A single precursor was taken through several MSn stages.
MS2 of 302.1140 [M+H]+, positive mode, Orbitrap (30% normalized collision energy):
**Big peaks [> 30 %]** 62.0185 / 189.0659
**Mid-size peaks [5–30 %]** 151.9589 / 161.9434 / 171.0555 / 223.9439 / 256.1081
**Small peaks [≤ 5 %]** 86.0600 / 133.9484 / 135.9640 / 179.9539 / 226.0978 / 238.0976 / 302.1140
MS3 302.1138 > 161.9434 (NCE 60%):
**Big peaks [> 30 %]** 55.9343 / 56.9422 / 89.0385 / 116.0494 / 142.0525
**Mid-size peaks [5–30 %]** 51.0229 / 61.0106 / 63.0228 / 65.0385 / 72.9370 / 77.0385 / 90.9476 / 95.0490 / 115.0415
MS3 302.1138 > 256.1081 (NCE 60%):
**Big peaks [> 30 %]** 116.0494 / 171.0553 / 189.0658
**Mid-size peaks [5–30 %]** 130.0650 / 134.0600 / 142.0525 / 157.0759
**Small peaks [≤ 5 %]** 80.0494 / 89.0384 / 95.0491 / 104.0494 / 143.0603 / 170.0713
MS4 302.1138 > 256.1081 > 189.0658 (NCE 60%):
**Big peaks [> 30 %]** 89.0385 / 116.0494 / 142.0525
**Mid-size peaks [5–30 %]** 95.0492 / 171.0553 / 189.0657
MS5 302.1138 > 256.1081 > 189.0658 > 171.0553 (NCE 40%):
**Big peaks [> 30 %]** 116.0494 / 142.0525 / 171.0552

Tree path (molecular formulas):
C15H16N3O4+ -(CH2O2)-> C14H14N3O2+
1. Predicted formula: C15H15N3O4
2. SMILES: O=C(NC1(C(=O)O)CCOC1)c1ccn(-c2ccccc2)n1
